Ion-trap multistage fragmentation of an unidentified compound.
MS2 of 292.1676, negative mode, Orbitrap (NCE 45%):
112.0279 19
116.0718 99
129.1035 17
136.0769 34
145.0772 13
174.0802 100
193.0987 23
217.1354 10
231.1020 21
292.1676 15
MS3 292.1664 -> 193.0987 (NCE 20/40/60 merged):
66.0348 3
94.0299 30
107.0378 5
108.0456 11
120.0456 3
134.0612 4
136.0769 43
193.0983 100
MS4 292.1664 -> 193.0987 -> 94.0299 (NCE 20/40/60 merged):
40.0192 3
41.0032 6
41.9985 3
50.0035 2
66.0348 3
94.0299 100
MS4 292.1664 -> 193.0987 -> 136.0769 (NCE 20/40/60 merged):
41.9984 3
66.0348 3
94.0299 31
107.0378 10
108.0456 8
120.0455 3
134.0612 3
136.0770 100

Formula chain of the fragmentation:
C15H22N3O3- -(C5H9NO)-> C10H13N2O2- -(C5H9NO)-> C5H4NO-
C15H22N3O3- -(C5H9NO)-> C10H13N2O2- -(C2H3NO)-> C8H10NO-
Question: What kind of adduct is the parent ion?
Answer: [M-H]-
Question: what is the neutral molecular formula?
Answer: C15H23N3O3
Question: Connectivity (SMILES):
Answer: CNC(=O)C(NC(=O)c1ccc(C(C)C)[nH]c1=O)C(C)C
